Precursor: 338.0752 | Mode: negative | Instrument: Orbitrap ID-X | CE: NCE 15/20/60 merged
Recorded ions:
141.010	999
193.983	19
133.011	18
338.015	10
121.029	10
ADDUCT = [M-H]-
NEUTRAL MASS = 339.0838
PRECURSOR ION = C17H15ClF2NO2-
FORMULA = C17H16ClF2NO2
RDBE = 9
GROUPS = amide, benzene ring, aryl fluoride, aryl chloride
SMILES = Cc1cc(Cl)ccc1OCCCC(=O)Nc1ccc(F)cc1F
